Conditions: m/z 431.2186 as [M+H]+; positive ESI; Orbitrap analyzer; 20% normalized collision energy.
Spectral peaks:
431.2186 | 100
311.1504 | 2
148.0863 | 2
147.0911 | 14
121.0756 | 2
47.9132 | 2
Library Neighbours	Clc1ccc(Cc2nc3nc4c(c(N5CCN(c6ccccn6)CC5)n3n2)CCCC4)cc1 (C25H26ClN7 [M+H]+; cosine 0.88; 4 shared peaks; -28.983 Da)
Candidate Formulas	C24H26N6O2 (-0.9 ppm), C15H28FN10O2P (-1.2 ppm), C15H34N4O8S (+3.7 ppm), C32H27F (+3.8 ppm); 65 CHNOPSFCl formulas within 5 ppm
Formula	C24H26N6O2
Rdbe	15
Smiles	COc1ccc(-c2cc3nc(C)cc(N4CCN(c5ccccn5)CC4)n3n2)cc1OC
